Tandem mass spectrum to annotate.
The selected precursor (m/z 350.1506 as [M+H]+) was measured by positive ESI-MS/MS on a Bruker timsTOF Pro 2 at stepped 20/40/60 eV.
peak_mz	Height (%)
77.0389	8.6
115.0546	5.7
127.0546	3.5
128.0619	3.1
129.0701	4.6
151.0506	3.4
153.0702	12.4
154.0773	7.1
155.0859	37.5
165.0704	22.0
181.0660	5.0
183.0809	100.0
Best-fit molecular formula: C20H19N3O3. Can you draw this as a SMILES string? Cc1n[nH]c(=O)c(C(=O)NCc2ccccc2Oc2ccccc2)c1C.
